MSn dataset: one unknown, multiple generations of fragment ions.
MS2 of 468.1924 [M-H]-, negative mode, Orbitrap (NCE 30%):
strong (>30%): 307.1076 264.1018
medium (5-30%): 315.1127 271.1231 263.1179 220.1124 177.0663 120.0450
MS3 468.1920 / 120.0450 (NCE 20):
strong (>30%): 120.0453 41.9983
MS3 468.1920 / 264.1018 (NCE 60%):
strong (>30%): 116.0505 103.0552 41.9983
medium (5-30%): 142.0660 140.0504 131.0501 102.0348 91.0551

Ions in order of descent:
C28H26N3O4-, minus C21H20N2O3 gives C7H6NO-
C28H26N3O4-, minus C11H12N2O2 gives C17H14NO2-
- Molecular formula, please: C28H27N3O4
- SMILES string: COC(=O)C(Cc1ccccc1)NC(=O)C(Cc1c[nH]c2ccccc12)NC(=O)c1ccccc1
